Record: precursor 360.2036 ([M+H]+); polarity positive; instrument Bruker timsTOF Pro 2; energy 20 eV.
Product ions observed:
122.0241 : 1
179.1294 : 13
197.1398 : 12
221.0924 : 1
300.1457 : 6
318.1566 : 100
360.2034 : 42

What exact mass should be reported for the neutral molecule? 359.1957
Determine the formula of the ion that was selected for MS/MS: C18H26N5O3+
Fragmentation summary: 318.1566 C15H20N5O3+, 197.1398 C9H17N4O+, 179.1294 C9H15N4+
Peak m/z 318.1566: C15H20N5O3+
Neutral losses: C3H6 (propene) to 318.1566
Composition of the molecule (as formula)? C18H25N5O3
How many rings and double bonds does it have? 9
Substructure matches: amide; alcohol; pyridine; piperidine
SMILES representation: CC(C)Oc1ncccc1C(=O)N1CCCC(O)(Cc2nncn2C)C1
Record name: 3-[(4-methyl-4H-1,2,4-triazol-3-yl)methyl]-1-[2-(propan-2-yloxy)pyridine-3-carbonyl]piperidin-3-ol
